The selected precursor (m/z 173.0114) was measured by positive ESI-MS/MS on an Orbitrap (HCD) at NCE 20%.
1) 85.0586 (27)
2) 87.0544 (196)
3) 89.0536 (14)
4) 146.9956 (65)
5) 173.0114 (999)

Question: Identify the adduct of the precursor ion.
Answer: [M+H]+
Question: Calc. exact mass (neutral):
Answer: 172.0040
Question: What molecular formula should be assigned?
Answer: C6H5ClN2O2
Question: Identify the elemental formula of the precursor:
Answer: C6H6ClN2O2+
Question: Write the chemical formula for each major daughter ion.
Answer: 146.9956 C4H4ClN2O2+
Question: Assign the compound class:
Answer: Organic oxygen compounds > Organooxygen compounds > Ethers
Question: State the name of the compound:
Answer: 3-Chloro-6,7-dihydro-[1,4]dioxino[2,3-c]pyridazine
Question: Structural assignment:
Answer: Clc1cc2c(nn1)OCCO2
